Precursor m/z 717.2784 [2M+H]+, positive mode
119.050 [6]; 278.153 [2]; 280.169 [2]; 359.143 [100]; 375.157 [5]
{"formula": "C19H22N2O3S", "smiles": "NS(=O)(=O)Cc1cccc(C(=O)N2CCC(c3ccccc3)CC2)c1", "instrument": "Bruker timsTOF Pro 2", "collision_energy": "20/40/60 eV combined", "ccs": "262.8"}
